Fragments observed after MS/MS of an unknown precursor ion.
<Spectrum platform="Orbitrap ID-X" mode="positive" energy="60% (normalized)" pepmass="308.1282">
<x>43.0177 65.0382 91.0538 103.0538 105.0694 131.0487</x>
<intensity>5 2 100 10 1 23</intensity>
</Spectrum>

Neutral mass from [M+H]+: 308.1282 - 1.0073 = 307.1209 Da.
Mass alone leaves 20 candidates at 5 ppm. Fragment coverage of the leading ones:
C19H17NO3 +0.3 ppm, 100%
C12H17N7OS -2.0 ppm, 100%
C14H18ClN5O +3.0 ppm, 100%
Result: C19H17NO3 (+0.3 ppm, RDBE 12). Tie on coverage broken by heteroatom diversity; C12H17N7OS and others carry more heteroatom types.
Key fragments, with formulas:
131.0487 C9H7O+, loss of C10H11NO2
103.0538 C8H7+, loss of C11H11NO3
91.0538 C7H7+, loss of C12H11NO3; benzyl/tropylium
43.0177 C2H3O+, loss of C17H15NO2
Cleavage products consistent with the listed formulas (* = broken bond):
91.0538 *Cc1ccccc1
Identified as 4-acetyl-1-benzyl-3-hydroxy-5-phenyl-1,5-dihydro-2H-pyrrol-2-one (C19H17NO3); SMILES: CC(=O)C1=C(O)C(=O)N(Cc2ccccc2)C1c1ccccc1
Alternative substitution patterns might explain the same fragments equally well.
